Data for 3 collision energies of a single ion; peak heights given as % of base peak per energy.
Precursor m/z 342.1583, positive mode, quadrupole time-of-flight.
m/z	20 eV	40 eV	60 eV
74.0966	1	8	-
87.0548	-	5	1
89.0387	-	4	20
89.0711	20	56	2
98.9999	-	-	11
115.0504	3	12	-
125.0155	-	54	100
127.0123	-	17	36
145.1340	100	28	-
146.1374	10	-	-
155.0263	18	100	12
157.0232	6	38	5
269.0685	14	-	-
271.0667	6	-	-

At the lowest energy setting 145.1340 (C7H17N2O+) is the base peak; at the highest, 125.0155 (C7H6Cl+) is.
Determine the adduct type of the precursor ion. [M+H]+
Assigned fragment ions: 269.0685 C12H14ClN2O3+; 155.0263 C8H8ClO+; 145.1340 C7H17N2O+; 125.0155 C7H6Cl+; 115.0504 C4H7N2O2+; 98.9999 C5H4Cl+; 89.0711 C3H9N2O+; 89.0387 C7H5+
Which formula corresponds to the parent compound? C16H24ClN3O3
Can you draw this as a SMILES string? COc1cc(Cl)ccc1CNC(=O)NC(C)C(=O)NC(C)(C)C
